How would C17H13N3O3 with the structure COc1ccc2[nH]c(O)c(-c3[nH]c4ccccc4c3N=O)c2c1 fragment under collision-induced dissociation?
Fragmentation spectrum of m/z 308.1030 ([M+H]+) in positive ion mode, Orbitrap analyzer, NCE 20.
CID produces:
260.082 999
290.092 104
291.101 268
308.104 743
